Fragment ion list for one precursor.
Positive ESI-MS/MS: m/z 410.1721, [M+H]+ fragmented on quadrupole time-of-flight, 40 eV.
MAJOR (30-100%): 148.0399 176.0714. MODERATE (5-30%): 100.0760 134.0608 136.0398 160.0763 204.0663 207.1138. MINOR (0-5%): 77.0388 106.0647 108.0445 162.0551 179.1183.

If [M+H]+ is correct, the neutral compound is 410.1721 - 1.0073 = 409.1648 Da.
Got 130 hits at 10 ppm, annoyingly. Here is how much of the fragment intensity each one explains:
C19H24FN3O6 -0.2 ppm, 99%
C15H23N9O3S +0.9 ppm, 99%
C12H24FN9O4S -1.9 ppm, 91%
C13H25FN7O5P +2.3 ppm, 91%
C22H23N3O5 +2.6 ppm, 99%
Fragment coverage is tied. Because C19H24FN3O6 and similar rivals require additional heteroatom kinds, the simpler C22H23N3O5 is chosen (+2.6 ppm; RDBE 13).
MS2 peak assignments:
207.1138 C11H15N2O2+, loss of C11H9NO3
204.0663 C11H10NO3+, loss of C11H14N2O2
176.0714 C10H10NO2+, loss of C12H14N2O3
160.0763 C10H10NO+, loss of C12H14N2O4
148.0399 C8H6NO2+, loss of C14H18N2O3
136.0398 C7H6NO2+, loss of C15H18N2O3
100.0760 C5H10NO+, loss of C17H14N2O4
Give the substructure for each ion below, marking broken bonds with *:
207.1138 *N1CC(C(=O)N(C)C)Oc2ccccc21
204.0663 *C(=O)CCCn1c(=O)oc2ccccc21
176.0714 *CCCn1c(=O)oc2ccccc21
148.0399 *Cn1c(=O)oc2ccccc21
Result: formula C22H23N3O5, SMILES CN(C)C(=O)C1CN(C(=O)CCCn2c(=O)oc3ccccc32)c2ccccc2O1
